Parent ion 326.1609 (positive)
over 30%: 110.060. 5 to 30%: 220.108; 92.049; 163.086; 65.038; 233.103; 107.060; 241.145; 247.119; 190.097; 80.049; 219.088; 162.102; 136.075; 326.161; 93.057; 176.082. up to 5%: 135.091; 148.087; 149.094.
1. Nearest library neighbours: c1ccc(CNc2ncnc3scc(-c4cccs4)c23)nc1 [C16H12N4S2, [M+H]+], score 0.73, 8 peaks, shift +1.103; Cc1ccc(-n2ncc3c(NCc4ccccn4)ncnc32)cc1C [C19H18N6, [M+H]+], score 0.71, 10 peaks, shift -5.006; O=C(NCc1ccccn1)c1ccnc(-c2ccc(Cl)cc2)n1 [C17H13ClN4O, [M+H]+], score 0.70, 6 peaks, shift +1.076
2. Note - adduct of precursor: [M+H]+
3. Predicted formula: C17H19N5O2
4. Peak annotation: 233.103 C11H13N4O2+, 220.108 C11H14N3O2+, 92.049 C6H6N+
5. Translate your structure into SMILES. CCc1cnc2c(c1NCc1ccccn1)c(=O)n(C)c(=O)n2C
6. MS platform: Orbitrap ID-X
7. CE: 60% (normalized)
